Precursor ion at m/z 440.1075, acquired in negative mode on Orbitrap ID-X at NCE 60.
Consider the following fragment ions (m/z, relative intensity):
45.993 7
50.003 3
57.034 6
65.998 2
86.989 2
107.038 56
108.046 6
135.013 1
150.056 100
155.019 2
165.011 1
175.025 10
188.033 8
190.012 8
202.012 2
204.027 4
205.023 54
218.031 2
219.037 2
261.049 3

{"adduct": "[M-H]-", "formula": "C19H18F3N3O6", "precursor_ion": "C19H17F3N3O6-", "fragments": "205.023 C7H4F3N2O2-, 190.012 C7H3F3NO2-, 188.033 C8H5F3NO-, 150.056 C8H8NO2-, 108.046 C6H6NO-, 107.038 C6H5NO-, 57.034 C3H5O-, 45.993 NO2-", "groups": "amide; alcohol; nitro; benzene ring; trifluoromethyl", "name": "Andarine", "smiles": "CC(=O)Nc1ccc(OCC(C)(O)C(=O)Nc2ccc([N+](=O)[O-])c(C(F)(F)F)c2)cc1"}
